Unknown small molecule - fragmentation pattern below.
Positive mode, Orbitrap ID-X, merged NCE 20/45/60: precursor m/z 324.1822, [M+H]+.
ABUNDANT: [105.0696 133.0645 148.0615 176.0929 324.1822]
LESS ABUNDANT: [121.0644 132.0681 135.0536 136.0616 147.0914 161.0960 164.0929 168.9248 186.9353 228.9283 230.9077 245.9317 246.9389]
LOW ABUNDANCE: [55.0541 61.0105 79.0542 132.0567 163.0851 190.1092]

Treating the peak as [M+H]+ leaves a neutral of 324.1822 - 1.0073 = 323.1749 Da.
Within 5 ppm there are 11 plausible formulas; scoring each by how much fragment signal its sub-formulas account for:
C18H21N5O +1.0 ppm, 84%
C15H22FN5O2 -2.6 ppm, 85%
C16H26N3O2P -4.1 ppm, 49%
C17H26ClN3O -4.7 ppm, 49%
C13H21F4N5 +5.0 ppm, 16%
Fragment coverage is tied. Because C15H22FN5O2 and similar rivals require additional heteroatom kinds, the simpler C18H21N5O is chosen (+1.0 ppm; RDBE 11).
Formulas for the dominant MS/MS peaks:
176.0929 C8H10N5+, loss of C10H12O
161.0960 C11H13O+, loss of C7H9N5
148.0615 C6H6N5+, loss of C12H16O
135.0536 C5H5N5+, loss of C13H17O
133.0645 C9H9O+, loss of C9H13N5
121.0644 C8H9O+, loss of C10H13N5
105.0696 C8H9+, loss of C10H13N5O
Candidate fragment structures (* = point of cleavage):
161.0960 *CCc1cc(OCC)ccc1C*
121.0644 *c1ccc(OCC)cc1*
This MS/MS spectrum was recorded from CCOc1ccc2c(c1)CCN(c1ncnc3c1ncn3CC)C2, which has the formula C18H21N5O.
